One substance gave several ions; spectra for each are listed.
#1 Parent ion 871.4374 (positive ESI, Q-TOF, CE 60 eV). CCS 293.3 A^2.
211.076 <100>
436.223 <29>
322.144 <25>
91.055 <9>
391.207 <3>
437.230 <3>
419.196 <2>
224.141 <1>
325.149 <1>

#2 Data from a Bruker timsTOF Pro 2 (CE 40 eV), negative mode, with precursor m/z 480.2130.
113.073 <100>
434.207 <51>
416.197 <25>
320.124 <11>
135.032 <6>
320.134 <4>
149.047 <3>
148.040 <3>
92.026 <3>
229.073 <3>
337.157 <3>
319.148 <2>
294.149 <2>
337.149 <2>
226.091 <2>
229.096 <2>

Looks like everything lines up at 435.2151 from 871.4374 as [2M+H]+; 435.2148 from 480.2130 as [M+HCOO]- neutral.
- Determine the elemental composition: C25H29N3O4
- Label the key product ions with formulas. from the [M+HCOO]- precursor, 434.207 C25H28N3O4-, 416.197 C25H26N3O3-, 148.040 C8H6NO2-, 135.032 C7H5NO2-, 113.073 C5H9N2O-
- What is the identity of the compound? 1-{1-[4-(benzyloxy)benzoyl]piperidine-4-carbonyl}pyrrolidine-2-carboxamide
- Which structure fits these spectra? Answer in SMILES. C1CC(C(=O)N2CCCC2C(N)=O)CCN1C(=O)c1ccc(OCc2ccccc2)cc1
